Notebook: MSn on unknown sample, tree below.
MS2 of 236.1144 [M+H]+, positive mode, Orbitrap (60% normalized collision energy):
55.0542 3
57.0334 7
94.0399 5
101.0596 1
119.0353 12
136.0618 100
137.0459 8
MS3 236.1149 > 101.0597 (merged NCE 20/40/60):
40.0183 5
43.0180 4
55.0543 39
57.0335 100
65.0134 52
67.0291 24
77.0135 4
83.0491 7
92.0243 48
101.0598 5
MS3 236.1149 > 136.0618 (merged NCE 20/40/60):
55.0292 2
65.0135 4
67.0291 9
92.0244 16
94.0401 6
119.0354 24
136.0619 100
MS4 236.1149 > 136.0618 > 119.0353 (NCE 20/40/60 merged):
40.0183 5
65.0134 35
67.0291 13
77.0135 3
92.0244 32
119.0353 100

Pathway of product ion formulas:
C10H14N5O2+ -(C5H5N5)-> C5H9O2+
C10H14N5O2+ -(C5H8O2)-> C5H6N5+ -(H3N)-> C5H3N4+
1. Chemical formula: C10H13N5O2
2. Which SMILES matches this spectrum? c1(N)ncnc2c1ncn2C1CC(O)C(C)O1
3. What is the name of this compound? 2',5'-Dideoxyadenosine
